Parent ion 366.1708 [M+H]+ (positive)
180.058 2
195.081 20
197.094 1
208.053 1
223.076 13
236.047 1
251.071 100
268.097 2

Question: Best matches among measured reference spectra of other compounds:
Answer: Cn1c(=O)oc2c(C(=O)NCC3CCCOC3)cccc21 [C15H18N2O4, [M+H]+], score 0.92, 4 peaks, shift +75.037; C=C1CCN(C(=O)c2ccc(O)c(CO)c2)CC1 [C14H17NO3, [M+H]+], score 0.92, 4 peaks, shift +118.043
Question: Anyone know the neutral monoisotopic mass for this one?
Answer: 365.1627
Question: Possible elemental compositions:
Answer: C9H22F3N7O5 (+0.2 ppm), C11H26ClF2N5O4 (-1.7 ppm), C22H23NO4 (+2.2 ppm); 61 CHNOPSFCl formulas within 10 ppm
Question: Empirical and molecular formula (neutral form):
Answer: C22H23NO4
Question: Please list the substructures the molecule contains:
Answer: amide; methoxy; benzene ring; furan
Question: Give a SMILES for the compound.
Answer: COc1ccc2c(-c3ccccc3)c(C(=O)NC(C)C3CCCO3)oc2c1
Question: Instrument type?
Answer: Bruker timsTOF Pro 2
Question: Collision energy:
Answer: 40 eV
Question: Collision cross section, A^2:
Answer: 189.5
